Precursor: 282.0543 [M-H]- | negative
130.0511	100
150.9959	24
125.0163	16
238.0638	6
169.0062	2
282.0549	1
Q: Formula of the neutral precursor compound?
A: C13H14ClNO4
Q: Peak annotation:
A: 238.0638 C12H13ClNO2-, 150.9959 C8H4ClO-, 130.0511 C5H8NO3-, 125.0163 C7H6Cl-
Q: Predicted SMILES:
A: O=C(O)C1COCCN1C(=O)Cc1cccc(Cl)c1
Q: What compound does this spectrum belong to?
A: 4-[2-(3-chlorophenyl)acetyl]morpholine-3-carboxylic acid
Q: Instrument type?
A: Bruker timsTOF Pro 2
Q: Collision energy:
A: 20/40/60 eV combined
Q: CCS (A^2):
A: 166.6
